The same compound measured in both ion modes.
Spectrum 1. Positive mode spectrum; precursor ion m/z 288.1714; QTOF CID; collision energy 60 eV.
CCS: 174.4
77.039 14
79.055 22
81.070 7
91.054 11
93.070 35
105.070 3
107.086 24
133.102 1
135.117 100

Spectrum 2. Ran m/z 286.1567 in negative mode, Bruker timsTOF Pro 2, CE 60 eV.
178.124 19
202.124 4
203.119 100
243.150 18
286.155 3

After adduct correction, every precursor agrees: 287.1641 from 288.1714 as [M+H]+, 287.1640 from 286.1567 as [M-H]-.
Which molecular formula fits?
C16H21N3O2
MS2 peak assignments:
from the [M-H]- precursor, 178.124 C11H16NO-
Can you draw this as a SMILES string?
Cc1cc(NC(=O)C23CC4CC(CC(C4)C2)C3)nc(=O)[nH]1
